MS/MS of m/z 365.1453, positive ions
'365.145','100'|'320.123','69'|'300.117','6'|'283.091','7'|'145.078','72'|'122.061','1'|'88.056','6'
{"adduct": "[M+H]+", "formula": "C17H21FN4O2S", "fragments": "320.123 C16H19FN3OS+; 145.078 C6H10FN2O+; 88.056 C4H7FN+", "neutral_losses": "CH3NO (formamide (or NH3 + CO)) to 320.123", "smiles": "O=C(CCN1CC(F)CC1C(N)=O)Nc1sc2c(c1C#N)CCCC2", "instrument": "Bruker timsTOF Pro 2", "collision_energy": "20 eV", "ccs": "184.2"}
